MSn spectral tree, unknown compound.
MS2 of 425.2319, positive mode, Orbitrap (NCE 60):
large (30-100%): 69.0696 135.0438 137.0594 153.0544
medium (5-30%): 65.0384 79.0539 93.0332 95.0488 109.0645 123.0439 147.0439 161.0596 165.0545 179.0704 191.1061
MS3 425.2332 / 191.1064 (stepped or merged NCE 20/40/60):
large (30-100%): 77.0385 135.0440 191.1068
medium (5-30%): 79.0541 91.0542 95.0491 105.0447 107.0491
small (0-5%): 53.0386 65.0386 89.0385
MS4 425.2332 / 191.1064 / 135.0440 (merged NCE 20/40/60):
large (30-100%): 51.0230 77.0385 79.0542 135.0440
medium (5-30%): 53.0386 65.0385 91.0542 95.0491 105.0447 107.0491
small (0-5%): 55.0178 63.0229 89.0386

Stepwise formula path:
C26H33O5+, minus C14H18O3 gives C12H15O2+, minus C4H8 gives C8H7O2+
Q: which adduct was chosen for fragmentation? [M+H]+. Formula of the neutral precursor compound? C26H32O5. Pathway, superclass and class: Shikimates and Phenylpropanoids / Isoflavonoids. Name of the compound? Licoricidin. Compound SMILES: COc1c(CC=C(C)C)c(O)cc2c1CC(c1ccc(O)c(CC=C(C)C)c1O)CO2. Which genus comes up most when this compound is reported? Glycyrrhiza.
